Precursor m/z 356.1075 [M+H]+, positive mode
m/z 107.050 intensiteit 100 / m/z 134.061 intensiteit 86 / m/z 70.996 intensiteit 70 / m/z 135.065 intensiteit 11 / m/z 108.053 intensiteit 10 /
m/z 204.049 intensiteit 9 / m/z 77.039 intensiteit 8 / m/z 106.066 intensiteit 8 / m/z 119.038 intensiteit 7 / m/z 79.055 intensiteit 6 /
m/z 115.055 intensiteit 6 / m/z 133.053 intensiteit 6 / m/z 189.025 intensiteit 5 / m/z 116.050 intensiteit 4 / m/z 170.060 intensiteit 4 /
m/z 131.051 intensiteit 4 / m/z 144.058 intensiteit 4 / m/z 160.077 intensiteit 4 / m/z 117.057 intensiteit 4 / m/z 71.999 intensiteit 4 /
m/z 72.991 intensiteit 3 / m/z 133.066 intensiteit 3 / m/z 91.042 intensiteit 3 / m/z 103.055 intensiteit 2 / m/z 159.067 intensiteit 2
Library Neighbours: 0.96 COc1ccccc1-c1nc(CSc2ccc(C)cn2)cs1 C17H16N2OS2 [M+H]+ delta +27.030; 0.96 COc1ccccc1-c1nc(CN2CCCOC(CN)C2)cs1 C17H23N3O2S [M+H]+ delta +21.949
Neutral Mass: 355.0991
Formula: C18H17N3O3S
Precursor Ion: C18H18N3O3S+
Diagnostic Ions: 77.039 = phenyl
Name: 1-{[2-(2-methoxyphenyl)-1,3-thiazol-4-yl]methyl}-N-methyl-6-oxo-1,6-dihydropyridine-3-carboxamide
Smiles: CNC(=O)c1ccc(=O)n(Cc2csc(-c3ccccc3OC)n2)c1
Instrument: Bruker timsTOF Pro 2
Collision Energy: 60 eV
Ccs: 184.2
